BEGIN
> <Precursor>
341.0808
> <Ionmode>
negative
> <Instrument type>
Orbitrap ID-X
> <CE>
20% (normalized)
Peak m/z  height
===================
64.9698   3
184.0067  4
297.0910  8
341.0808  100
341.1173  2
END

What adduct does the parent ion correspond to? [M-H]-
Formula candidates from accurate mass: C14H18N2O6S (-1.4 ppm), C11H16F2N2O8 (+1.8 ppm), C12H18ClF3N4S (-3.5 ppm); 48 CHNOPSFCl formulas within 5 ppm
Q: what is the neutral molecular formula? C14H18N2O6S
Fragmentation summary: 297.0910 C13H17N2O4S-, 184.0067 C7H6NO3S-, 64.9698 HO2S-
Q: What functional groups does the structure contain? carboxylic acid, amide, methoxy, sulfonamide, benzene ring, piperidine
What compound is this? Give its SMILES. COC1(C(=O)O)CCN(S(=O)(=O)c2ccc(C(N)=O)cc2)CC1
